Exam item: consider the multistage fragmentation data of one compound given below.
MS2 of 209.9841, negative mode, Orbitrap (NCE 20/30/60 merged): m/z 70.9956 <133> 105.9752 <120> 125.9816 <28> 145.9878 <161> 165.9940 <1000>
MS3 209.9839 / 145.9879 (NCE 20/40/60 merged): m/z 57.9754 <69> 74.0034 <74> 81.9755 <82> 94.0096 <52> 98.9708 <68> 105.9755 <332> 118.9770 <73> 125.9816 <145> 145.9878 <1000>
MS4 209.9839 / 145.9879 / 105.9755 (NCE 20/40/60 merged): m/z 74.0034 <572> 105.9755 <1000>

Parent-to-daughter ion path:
C6H3F3NO2S-, minus CHFO2 gives C5H2F2NS-, minus F2H2 gives C5NS-
ADDUCT: [M-H]-
FORMULA: C6H4F3NO2S
SMILES: O=C(O)Cc1nc(C(F)(F)F)cs1
